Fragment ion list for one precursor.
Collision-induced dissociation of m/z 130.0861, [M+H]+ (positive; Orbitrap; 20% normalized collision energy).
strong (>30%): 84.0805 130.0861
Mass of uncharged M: 129.0790. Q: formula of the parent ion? C6H12NO2+. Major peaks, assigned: 84.0805 C5H10N+. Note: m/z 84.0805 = C5H10N+. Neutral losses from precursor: CH2O2 (formic acid (or H2O + CO)) to 84.0805. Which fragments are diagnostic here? 84.0805 = tetrahydropyridinium (piperidine type). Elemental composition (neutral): C6H11NO2. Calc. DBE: 2. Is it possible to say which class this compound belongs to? Carboxylic acids and derivatives / Amino acids, peptides, and analogues. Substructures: carboxylic acid; secondary amine; piperidine. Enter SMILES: C1CCCC(C(=O)O)N1. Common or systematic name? L-pipecolate. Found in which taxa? Phaseolus vulgaris, Lunaria annua, Homo sapiens, among others.
